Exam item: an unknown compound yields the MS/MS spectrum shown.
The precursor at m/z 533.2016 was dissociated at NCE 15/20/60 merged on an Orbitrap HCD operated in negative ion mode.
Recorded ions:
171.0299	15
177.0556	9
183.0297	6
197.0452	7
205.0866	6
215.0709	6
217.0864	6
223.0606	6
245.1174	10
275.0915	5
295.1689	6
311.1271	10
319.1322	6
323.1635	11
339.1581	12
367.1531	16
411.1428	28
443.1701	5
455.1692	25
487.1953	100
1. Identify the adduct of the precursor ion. [M+HCOO]-
2. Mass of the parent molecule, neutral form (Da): 488.2046
3. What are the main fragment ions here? 487.1953 C26H31O9-; 455.1692 C25H27O8-; 411.1428 C23H23O7-; 367.1531 C22H23O5-; 339.1581 C21H23O4-; 323.1635 C21H23O3-; 245.1174 C15H17O3-; 171.0299 C7H7O5-
4. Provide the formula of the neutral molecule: C26H32O9
5. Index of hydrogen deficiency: 11
6. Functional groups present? ester, lactone, ketone, alcohol, methoxy
7. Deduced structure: C=C1CC2C3(C)C(=C(O)C(=O)C2(C)C2(C(=O)OC)C(=O)C(C)OC(=O)C12C)C(C)(C)C(=O)CC3O
